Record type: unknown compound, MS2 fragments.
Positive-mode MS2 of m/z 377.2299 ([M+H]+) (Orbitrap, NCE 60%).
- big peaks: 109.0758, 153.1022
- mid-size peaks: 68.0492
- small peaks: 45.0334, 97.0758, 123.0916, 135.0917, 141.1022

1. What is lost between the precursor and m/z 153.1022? C10H16N4O2
2. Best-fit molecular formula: C18H28N6O3
3. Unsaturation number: 8
4. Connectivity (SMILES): Cc1nn(CCO)c(C)c1CNC1CCN(c2cc(=O)n(C)c(=O)n2C)C1
